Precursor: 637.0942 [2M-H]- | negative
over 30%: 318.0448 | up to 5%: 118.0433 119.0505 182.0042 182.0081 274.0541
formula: C15H13NO5S
fragments: 318.0448 C15H12NO5S-; 274.0541 C14H12NO3S-; 182.0081 C11H4NS-
smiles: O=S(=O)(Nc1cccc(C(=O)O)c1)c1ccc2c(c1)CCO2
name: 3-(2,3-dihydro-1-benzofuran-5-sulfonamido)benzoic acid
instrument: Bruker timsTOF Pro 2
collision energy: stepped 20/40/60 eV
ccs: 227.3
